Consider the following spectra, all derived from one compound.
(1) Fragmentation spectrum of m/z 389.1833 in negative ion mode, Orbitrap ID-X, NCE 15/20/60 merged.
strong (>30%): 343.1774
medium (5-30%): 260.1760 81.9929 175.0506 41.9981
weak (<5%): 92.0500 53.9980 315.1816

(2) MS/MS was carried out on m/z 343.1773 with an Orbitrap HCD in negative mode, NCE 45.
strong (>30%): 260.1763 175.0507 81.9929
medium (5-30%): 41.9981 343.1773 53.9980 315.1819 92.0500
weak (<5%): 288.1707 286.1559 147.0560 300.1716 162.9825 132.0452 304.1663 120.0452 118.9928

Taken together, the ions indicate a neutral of 344.1851 from 389.1833 as [M+HCOO]-; 344.1846 from 343.1773 as [M-H]-.
Question: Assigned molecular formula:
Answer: C18H24N4O3
Question: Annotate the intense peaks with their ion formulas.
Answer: from the [M-H]- precursor, 260.1763 C15H22N3O-, 175.0507 C9H7N2O2-, 81.9929 C3NO2-, 53.9980 C2NO-, 41.9981 CNO-
Question: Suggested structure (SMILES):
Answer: CN1CCC(CCNC(=O)c2ccc3c(c2)NC(=O)CNC3=O)CC1
